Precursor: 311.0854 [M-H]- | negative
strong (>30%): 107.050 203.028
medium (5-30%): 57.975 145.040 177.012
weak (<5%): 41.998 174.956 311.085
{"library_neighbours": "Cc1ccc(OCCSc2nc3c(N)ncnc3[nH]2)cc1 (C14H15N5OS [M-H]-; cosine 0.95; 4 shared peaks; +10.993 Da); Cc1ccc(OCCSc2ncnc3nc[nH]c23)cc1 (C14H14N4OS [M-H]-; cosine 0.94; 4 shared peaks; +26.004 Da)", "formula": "C17H16N2O2S", "smiles": "Cc1cccc(OCCSc2nc(=O)c3ccccc3[nH]2)c1", "instrument": "Orbitrap ID-X", "collision_energy": "merged NCE 15/20/60"}
